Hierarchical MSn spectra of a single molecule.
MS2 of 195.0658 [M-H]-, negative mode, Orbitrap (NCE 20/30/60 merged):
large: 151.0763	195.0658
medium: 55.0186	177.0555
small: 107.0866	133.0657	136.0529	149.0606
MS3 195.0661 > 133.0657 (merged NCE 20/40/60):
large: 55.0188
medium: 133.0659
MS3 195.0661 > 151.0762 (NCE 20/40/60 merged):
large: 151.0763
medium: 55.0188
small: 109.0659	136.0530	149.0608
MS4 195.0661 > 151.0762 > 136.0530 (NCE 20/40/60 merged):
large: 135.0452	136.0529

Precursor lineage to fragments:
C10H11O4- -(CH2O3)-> C9H9O-
C10H11O4- -(CO2)-> C9H11O2- -(CH3)-> C8H8O2-
{"formula": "C10H12O4", "class": "Benzenoids > Benzene and substituted derivatives > Benzoic acids and derivatives", "smiles": "Cc1c(C)c(C(=O)O)c(O)c(C)c1O", "name": "2,4-dihydroxy-3,5,6-trimethylbenzoic acid"}
